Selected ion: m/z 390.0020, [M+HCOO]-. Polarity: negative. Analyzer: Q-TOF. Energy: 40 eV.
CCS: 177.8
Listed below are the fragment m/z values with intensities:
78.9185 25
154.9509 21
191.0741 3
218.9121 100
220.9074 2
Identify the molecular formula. C13H16BrNO3S
Known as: 3-(3-bromobenzenesulfonyl)-N-(2-methylprop-2-en-1-yl)propanamide
Structure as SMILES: O=C(CCS(=O)(=O)c1cccc(Br)c1)NCC(=C)C
